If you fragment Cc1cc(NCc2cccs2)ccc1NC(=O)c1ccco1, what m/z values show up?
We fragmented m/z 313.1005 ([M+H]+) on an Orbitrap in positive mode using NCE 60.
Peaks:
{"m_z": [53.0383, 95.0124, 97.0103, 121.0757, 133.0757, 136.0755, 161.0708], "RelativeIntensity": [3, 10, 100, 5, 10, 3, 6], "ion": ["C4H5+", "C5H3O2+", "C5H5S+", "C7H9N2+", "C8H9N2+", "C8H10NO+", "C9H9N2O+"]}
